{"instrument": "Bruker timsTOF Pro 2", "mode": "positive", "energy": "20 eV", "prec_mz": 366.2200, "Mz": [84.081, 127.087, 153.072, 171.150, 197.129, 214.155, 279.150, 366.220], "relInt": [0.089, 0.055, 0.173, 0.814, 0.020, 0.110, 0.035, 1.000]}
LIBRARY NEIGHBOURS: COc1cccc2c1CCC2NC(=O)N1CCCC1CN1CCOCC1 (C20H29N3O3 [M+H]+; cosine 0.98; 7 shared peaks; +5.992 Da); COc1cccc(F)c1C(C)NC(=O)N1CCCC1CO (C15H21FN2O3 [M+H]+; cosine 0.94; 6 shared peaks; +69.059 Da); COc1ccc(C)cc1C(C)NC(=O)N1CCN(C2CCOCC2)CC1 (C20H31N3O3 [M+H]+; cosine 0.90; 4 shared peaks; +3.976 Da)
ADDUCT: [M+H]+
CANDIDATE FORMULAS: C19H31N3O2S (-2.7 ppm), C19H28FN3O3 (+3.4 ppm), C16H33Cl2N5 (+3.9 ppm), C18H36ClNO2S (-7.7 ppm), C17H28ClN7 (+8.9 ppm); 35 CHNOPSFCl formulas within 10 ppm
FORMULA: C19H28FN3O3
PRECURSOR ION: C19H29FN3O3+
FRAGMENTS: 214.155 C10H20N3O2+, 171.150 C9H19N2O+, 153.072 C9H10FO+, 127.087 C6H11N2O+, 84.081 C5H10N+
SMILES: Fc1cc(C(C)NC(=O)N2CCCC2CN2CCOCC2)ccc1OC
